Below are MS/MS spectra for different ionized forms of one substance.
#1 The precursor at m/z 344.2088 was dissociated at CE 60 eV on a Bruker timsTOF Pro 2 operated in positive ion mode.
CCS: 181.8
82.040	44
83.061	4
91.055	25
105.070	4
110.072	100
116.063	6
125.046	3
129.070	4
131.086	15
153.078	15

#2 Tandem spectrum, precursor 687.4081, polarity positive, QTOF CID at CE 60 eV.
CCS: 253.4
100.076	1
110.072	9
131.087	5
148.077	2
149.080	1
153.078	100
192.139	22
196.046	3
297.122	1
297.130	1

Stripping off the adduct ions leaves 343.2015 from 344.2088 as [M+H]+, 343.2004 from 687.4081 as [2M+H]+.
1. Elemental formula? C18H25N5O2
2. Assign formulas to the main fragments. from the [2M+H]+ precursor, 192.139 C12H18NO+, 153.078 C6H9N4O+, 131.087 C10H11+, 110.072 C5H8N3+
3. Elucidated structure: CCn1cnnc1CNC(=O)N1CCOC(CCc2ccccc2)C1
